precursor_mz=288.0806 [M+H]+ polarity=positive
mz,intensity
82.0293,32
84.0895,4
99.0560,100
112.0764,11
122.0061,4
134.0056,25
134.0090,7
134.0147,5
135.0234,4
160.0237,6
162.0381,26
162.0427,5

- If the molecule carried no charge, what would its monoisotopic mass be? 287.0728
- Chemical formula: C14H13N3O2S
- Candidate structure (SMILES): Cc1cc(NC(=O)C(C)Sc2ccc(C#N)cc2)on1
- Give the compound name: 2-[(4-cyanophenyl)sulfanyl]-N-(3-methyl-1,2-oxazol-5-yl)propanamide
- Which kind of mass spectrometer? Bruker timsTOF Pro 2
- Which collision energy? 40 eV
- CCS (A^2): 168.7
